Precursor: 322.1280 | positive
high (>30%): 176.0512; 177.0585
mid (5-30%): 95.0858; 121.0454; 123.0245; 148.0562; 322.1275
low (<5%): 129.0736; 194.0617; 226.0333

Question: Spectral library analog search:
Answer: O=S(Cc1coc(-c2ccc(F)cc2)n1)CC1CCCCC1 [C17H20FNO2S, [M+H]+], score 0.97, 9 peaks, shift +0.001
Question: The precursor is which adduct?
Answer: [M+H]+
Question: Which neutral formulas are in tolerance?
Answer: C17H20FNO2S (+2.6 ppm), C12H16ClN9 (-3.1 ppm), C12H20F5NOS (+6.7 ppm), C14H24FNO2S2 (-7.9 ppm); 45 CHNOPSFCl formulas within 10 ppm
Question: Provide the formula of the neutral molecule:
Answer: C17H20FNO2S
Question: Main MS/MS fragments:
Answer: 177.0585 C10H8FNO+, 176.0512 C10H7FNO+, 148.0562 C9H7FN+
Question: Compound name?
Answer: 4-(cyclohexylmethanesulfinylmethyl)-2-(3-fluorophenyl)-1,3-oxazole
Question: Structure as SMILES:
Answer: O=S(Cc1coc(-c2cccc(F)c2)n1)CC1CCCCC1
Question: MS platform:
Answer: Bruker timsTOF Pro 2
Question: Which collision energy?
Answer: 20 eV
Question: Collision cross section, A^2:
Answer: 176.9
